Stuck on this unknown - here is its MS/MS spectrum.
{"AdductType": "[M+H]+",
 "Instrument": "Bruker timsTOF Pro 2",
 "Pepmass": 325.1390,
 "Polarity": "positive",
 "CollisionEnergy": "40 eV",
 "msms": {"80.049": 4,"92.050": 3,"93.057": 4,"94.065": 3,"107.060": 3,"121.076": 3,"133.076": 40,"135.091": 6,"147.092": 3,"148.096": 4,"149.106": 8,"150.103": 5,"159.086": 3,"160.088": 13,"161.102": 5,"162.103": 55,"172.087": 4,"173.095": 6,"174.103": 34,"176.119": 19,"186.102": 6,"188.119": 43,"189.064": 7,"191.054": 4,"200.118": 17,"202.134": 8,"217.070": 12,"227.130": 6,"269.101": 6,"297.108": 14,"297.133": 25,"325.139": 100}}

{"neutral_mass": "324.1310", "precursor_ion": "C14H16F3N6+", "fragments": "297.108 C12H12F3N6+; 188.119 C11H14N3+; 186.102 C11H12N3+; 176.119 C10H14N3+; 174.103 C10H12N3+; 162.103 C9H12N3+; 160.088 C9H10N3+; 133.076 C8H9N2+", "neutral_losses": "C2H4 (ethylene) to 297.108", "formula": "C14H15F3N6", "rdbe": "9", "groups": "aniline nitrogen; pyrimidine; trifluoromethyl", "smiles": "Cc1cc(N2CCn3c(nnc3C(F)(F)F)C2)nc(C2CC2)n1"}
